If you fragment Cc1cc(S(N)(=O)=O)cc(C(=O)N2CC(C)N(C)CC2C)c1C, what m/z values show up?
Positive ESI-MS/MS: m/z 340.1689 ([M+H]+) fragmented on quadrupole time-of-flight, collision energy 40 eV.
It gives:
103.0550:100 93.0706:64 212.0359:61 120.0805:35 212.0472:9
Collision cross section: 205.9
